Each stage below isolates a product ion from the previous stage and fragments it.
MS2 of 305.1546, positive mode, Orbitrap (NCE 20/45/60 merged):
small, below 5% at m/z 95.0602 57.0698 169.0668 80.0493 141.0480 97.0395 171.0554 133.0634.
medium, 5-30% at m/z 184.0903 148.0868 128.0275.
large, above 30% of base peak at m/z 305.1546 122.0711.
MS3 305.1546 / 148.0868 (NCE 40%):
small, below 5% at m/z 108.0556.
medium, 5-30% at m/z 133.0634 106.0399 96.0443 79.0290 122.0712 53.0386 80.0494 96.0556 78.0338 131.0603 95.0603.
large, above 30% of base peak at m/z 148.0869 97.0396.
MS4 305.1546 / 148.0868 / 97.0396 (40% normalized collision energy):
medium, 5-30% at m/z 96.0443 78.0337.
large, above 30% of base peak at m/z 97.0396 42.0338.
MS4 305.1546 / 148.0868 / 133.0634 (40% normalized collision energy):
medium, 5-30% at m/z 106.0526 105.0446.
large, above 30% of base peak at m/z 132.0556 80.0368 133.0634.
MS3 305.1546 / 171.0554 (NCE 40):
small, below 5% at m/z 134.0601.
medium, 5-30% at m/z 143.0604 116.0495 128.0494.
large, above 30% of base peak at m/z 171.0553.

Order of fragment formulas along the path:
C14H21N6S+, minus C6H11N3S gives C8H10N3+, minus CH3 gives C7H7N3+
Adduct	[M+H]+
Formula	C14H20N6S
Smiles	CC(C)(C)c1nnc(N2CCN(c3ncccn3)CC2)s1
